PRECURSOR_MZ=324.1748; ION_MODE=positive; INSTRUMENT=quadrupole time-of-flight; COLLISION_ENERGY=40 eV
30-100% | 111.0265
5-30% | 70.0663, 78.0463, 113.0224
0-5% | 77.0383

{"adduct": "[M+H]+", "neutral_mass": "323.1667", "precursor_ion": "C16H26N3O2S+", "fragments": "111.0265 C6H7S+; 70.0663 C4H8N+", "diagnostic_ions": "70.0663 = pyrrolinium (proline/pyrrolidine immonium)", "formula": "C16H25N3O2S", "rdbe": "6", "groups": "amide, urea, pyrrolidine, thiophene", "smiles": "Cc1ccsc1CN(C)C(=O)C1CCCN1C(=O)NC(C)C"}
